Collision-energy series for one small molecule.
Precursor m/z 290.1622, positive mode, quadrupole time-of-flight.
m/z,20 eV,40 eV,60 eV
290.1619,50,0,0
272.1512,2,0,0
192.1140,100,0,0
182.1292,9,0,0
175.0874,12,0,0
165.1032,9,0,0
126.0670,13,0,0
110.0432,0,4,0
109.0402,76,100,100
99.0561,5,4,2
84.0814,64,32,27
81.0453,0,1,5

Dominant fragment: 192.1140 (C10H14N3O+) at low energy, 109.0402 (C5H5N2O+) at high energy.
1. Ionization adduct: [M+H]+
2. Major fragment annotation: 192.1140 C10H14N3O+; 175.0874 C10H11N2O+; 126.0670 C5H8N3O+; 109.0402 C5H5N2O+; 84.0814 C5H10N+
3. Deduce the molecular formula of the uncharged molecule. C14H19N5O2
4. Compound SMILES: Cc1c[nH]nc1C(=O)NC1CCCC1Oc1cnn(C)c1
